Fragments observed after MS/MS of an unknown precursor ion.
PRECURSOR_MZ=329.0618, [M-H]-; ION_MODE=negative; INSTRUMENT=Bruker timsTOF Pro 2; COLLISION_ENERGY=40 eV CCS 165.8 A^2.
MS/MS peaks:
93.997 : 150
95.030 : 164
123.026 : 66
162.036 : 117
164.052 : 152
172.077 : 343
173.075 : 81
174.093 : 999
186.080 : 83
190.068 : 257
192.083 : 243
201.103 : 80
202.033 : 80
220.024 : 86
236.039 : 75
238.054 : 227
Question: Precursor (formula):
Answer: C13H14FN2O5S-
Question: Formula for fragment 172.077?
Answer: C11H10NO-
Question: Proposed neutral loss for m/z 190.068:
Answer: C2H5NO4S
Question: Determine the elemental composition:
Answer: C13H15FN2O5S
Question: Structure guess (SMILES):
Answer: CNS(=O)(=O)c1cc(C(=O)N2CCCC2C(=O)O)ccc1F
